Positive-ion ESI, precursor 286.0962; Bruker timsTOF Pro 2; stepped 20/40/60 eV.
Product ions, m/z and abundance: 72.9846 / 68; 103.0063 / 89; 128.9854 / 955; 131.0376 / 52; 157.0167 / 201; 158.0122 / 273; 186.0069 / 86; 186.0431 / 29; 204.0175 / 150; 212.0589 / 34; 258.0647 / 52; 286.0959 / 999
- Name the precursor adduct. [M+H]+
- Formula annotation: C12H16ClN3O3
- Structure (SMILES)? CCn1ncc(Cl)c1C(=O)N(CC(=O)O)C1CCC1
